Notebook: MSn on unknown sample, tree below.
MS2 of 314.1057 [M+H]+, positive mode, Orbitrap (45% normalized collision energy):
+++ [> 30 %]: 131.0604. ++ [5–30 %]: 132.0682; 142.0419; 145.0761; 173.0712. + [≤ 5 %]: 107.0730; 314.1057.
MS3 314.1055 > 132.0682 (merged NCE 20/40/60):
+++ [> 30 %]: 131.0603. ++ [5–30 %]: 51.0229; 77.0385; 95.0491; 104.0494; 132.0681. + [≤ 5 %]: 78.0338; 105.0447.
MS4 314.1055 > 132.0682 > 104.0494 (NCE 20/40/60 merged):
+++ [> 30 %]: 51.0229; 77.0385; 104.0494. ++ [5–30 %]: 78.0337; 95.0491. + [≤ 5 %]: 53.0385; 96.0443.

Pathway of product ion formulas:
C17H17ClN3O+ -(C9H9ClNO)-> C8H8N2+ -(CH2N)-> C7H6N+
{"formula": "C17H16ClN3O", "smiles": "Cc1ccc(NC(=O)CCc2ccc3nc[nH]c3c2)cc1Cl", "name": "3-(1H-1,3-BENZODIAZOL-5-YL)-N-(3-CHLORO-4-METHYLPHENYL)PROPANAMIDE"}
